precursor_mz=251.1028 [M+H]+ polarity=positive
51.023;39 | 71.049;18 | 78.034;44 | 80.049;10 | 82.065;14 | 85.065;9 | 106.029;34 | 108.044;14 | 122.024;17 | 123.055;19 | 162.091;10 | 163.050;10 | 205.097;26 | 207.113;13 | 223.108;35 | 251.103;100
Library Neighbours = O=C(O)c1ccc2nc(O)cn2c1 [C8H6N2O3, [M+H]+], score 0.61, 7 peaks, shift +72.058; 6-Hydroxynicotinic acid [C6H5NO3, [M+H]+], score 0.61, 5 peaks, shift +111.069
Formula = C12H14N2O4
Neutral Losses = CO (carbon monoxide) to 223.108
Smiles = n1ccc(C(=O)NCC2CCCO2)cc1C(=O)O
Instrument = Orbitrap ID-X, MSn scans merged into one pseudo-MS2
Collision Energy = NCE 20/30/40/60 merged
